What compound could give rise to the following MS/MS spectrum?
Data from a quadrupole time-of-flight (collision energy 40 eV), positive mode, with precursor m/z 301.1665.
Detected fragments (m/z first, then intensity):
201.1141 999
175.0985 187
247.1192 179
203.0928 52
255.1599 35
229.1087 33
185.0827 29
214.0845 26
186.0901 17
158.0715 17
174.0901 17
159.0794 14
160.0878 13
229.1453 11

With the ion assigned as [M+H]+, the free molecule has mass 301.1665 - 1.0073 = 300.1592.
Taking C16H20N4O2 from the 25 candidates at 10 ppm (+2.0 ppm error, RDBE 9).
MS2 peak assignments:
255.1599 C15H19N4+, loss of CH2O2
247.1192 C12H15N4O2+, loss of C4H6
229.1087 C12H13N4O+, loss of C4H8O
203.0928 C10H11N4O+, loss of C6H10O
201.1141 C11H13N4+, loss of C5H8O2
175.0985 C9H11N4+, loss of C7H10O2
The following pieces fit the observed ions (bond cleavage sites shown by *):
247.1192 *OC(C)C(=O)Nc1cccc(-c2nncn2C)c1
229.1087 *C(C)C(=O)Nc1cccc(-c2nncn2C)c1
203.0928 *C(=O)Nc1cccc(-c2nncn2C)c1
175.0985 *Nc1cccc(-c2nncn2C)c1
Hence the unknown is CC(OCC1CC1)C(=O)Nc1cccc(-c2nncn2C)c1, corresponding to C16H20N4O2.
